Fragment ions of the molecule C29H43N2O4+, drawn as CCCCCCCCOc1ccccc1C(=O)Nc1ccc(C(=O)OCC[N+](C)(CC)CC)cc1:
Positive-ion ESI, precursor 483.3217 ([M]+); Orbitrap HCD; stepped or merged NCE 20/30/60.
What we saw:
strong (>30%): 107.049 [C7H7O+] 121.028 [C7H5O2+] 165.055 396.217 [C24H30NO4+] 483.322 [C29H43N2O4+]
medium (5-30%): 55.054 [C4H7+] 69.070 [C5H9+] 91.054 [C7H7+] 97.101 [C7H13+] 119.049 [C8H7O+] 123.044 [C7H7O2+] 131.049 [C9H7O+] 135.044 [C8H7O2+] 145.065 [C10H9O+] 164.071 [C9H10NO2+] 233.154 [C15H21O2+]
